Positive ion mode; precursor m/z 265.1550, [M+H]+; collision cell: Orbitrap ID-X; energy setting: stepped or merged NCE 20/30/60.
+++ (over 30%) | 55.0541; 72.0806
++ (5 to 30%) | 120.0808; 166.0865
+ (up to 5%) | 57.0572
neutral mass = 264.1474
candidate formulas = C14H20N2O3 (+1.3 ppm), C11H21FN2O4 (-3.1 ppm), C9H21ClN6O (+4.5 ppm); 5 CHNOPSFCl formulas within 5 ppm
formula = C14H20N2O3
class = Carboxylic acids and derivatives / Amino acids, peptides, and analogues
smiles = CC(C)C(N)C(=O)NC(Cc1ccccc1)C(=O)O
name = H-val-phe-oh
